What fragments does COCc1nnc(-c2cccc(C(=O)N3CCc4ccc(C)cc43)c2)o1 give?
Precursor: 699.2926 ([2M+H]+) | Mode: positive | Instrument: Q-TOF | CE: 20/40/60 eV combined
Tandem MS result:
    mz:350.150 int:100 "C20H20N3O3+"
    mz:217.061 int:21 "C11H9N2O3+"
    mz:318.124 int:3 "C19H16N3O2+"
    mz:264.102 int:2
